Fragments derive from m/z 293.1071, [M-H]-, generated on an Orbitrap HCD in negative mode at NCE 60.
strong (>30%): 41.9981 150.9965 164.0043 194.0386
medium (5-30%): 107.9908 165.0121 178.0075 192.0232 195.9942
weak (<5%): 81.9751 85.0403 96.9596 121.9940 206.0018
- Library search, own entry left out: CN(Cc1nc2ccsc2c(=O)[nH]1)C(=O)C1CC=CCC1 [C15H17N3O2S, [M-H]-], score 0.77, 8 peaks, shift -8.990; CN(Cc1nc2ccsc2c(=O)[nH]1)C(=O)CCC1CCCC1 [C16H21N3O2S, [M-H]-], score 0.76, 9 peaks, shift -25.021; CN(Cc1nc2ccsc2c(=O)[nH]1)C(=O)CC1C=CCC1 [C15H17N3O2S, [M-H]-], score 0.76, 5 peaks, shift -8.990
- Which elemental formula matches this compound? C13H18N4O2S
- Calculated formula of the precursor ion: C13H17N4O2S-
- Any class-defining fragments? 41.9981 = cyanate
- What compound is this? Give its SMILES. CCCC(N)C(=O)N(C)Cc1nc(=O)c2sccc2[nH]1
